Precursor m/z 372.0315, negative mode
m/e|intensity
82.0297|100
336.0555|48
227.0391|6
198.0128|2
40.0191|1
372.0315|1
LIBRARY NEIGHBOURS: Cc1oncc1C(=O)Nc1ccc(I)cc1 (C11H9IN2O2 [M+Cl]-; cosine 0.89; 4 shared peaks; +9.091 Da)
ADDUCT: [M+Cl]-
CANDIDATE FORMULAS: C11H11F4N5OS (+0.2 ppm), C13H9F2N5O4 (-0.5 ppm), C15H13ClFN3O3 (-2.5 ppm), C7H15Cl2F2N7O2 (-3.4 ppm); 48 CHNOPSFCl formulas within 5 ppm
FORMULA: C15H13ClFN3O3
FRAGMENTS: 336.0555 C15H12ClFN3O3-; 227.0391 C10H9ClFN2O-; 82.0297 C4H4NO-
GROUPS: amide, benzene ring, aryl fluoride, aryl chloride
SMILES: Clc1cc(NC(=O)C2CN(C(=O)c3cc(C)on3)C2)ccc1F
INSTRUMENT: Orbitrap ID-X, MSn scans merged into one pseudo-MS2
COLLISION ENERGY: merged NCE 15/20/40/60
